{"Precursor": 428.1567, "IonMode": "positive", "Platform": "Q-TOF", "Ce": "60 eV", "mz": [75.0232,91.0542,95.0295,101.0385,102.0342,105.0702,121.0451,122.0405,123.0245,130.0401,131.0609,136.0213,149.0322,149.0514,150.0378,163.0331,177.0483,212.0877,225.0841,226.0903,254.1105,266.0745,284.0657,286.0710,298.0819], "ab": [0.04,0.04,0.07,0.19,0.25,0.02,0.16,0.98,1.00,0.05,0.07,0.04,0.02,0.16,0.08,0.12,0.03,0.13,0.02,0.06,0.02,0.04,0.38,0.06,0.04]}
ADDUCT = [M+H]+
FORMULA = C21H22FN5O2S
NAME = 1-(2-{[5-(2-fluorophenyl)-4-(4-methylphenyl)-4H-1,2,4-triazol-3-yl]sulfanyl}acetyl)-3-(propan-2-yl)urea
SMILES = Cc1ccc(-n2c(SCC(=O)NC(=O)NC(C)C)nnc2-c2ccccc2F)cc1
